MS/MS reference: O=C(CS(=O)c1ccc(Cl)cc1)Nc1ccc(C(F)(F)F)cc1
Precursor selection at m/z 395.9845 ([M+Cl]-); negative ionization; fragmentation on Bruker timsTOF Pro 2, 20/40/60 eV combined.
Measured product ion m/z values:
| m/z | rel. int. | ion |
|---|---|---|
| 111.0025 | 9 |  |
| 125.0149 | 10 |  |
| 150.9960 | 13 |  |
| 172.9870 | 10 |  |
| 200.0345 | 14 |  |
| 270.0298 | 15 |  |
| 270.0350 | 7 |  |
| 360.0069 | 100 | C15H10ClF3NO2S- |
CCS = 180.1
